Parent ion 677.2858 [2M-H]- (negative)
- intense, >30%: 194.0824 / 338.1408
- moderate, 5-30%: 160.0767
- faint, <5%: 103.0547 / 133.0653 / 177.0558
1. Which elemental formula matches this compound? C20H21NO4
2. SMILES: c1ccc(C(CC(=O)O)NC(=O)C2CCc3ccccc32)cc1OC
3. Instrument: Bruker timsTOF Pro 2
4. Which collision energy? 60 eV
5. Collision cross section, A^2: 253.2
